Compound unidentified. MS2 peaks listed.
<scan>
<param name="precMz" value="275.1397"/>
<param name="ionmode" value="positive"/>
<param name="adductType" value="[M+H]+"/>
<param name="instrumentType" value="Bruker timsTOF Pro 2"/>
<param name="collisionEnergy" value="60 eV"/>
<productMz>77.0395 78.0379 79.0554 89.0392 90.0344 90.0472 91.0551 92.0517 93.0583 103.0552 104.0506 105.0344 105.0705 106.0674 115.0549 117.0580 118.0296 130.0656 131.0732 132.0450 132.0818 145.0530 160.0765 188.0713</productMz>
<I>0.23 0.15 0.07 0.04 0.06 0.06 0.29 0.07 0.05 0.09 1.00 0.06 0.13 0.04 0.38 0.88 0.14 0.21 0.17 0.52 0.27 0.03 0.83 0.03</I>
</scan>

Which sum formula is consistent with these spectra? C15H18N2O3
Structure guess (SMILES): O=C(c1cccc(N2CCCC2=O)c1)N1CCOCC1
